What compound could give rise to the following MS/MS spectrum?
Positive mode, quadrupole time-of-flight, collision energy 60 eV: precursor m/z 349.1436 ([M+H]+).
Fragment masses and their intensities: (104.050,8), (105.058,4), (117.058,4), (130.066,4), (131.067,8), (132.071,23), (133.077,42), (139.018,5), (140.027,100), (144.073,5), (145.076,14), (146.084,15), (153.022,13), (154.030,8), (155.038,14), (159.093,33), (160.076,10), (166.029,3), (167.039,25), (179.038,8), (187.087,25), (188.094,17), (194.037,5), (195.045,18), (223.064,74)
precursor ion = C17H22ClN4O2+
fragments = 223.064 C11H12ClN2O+; 140.027 C7H7ClN+; 133.077 C8H9N2+
formula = C17H21ClN4O2
smiles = CC(C)(C)c1noc(CNc2cc(N3CCCC3=O)ccc2Cl)n1
